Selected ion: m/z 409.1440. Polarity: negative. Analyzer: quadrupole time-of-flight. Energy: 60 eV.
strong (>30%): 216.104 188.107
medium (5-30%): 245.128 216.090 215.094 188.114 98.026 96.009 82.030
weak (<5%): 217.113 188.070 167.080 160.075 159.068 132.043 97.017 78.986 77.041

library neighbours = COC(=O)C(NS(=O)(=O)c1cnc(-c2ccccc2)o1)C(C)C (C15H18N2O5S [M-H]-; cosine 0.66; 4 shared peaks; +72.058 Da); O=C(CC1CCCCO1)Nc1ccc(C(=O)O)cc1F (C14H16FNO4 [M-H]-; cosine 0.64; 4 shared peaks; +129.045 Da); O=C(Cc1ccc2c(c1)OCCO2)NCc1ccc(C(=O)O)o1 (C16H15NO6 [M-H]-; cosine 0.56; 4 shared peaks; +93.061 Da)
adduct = [M+HCOO]-
formula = C18H24N2O4S
precursor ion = C19H25N2O6S-
fragments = 245.128 C14H17N2O2-, 216.104 C13H14NO2-, 188.107 C12H14NO-, 96.009 C4H2NO2-, 82.030 C4H4NO-
smiles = CCC(NC(=O)C1CC(=O)N(C2CCS(=O)(=O)C2)C1)c1ccccc1
